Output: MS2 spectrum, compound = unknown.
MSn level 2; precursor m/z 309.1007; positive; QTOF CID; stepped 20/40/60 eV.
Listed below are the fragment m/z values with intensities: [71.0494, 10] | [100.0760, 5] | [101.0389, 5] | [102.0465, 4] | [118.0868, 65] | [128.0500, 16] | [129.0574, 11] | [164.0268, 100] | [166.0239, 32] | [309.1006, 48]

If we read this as [M+H]+, the neutral should be 309.1007 - 1.0073 = 308.0934 Da.
Accurate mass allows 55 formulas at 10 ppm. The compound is C15H17ClN2O3 (+2.1 ppm, 8 rings plus double bonds).
Working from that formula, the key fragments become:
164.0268 C9H7ClN+, loss of C6H11NO3
129.0574 C9H7N+, loss of C6H11ClNO3
128.0500 C9H6N+, loss of C6H12ClNO3
118.0868 C5H12NO2+, loss of C10H6ClNO
101.0389 C8H5+, loss of C7H13ClN2O3
100.0760 C5H10NO+, loss of C10H8ClNO2
71.0494 C4H7O+, loss of C11H11ClN2O2
So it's COCC1(O)CN(C(=O)Cc2c[nH]c3cccc(Cl)c23)C1, which fits C15H17ClN2O3.
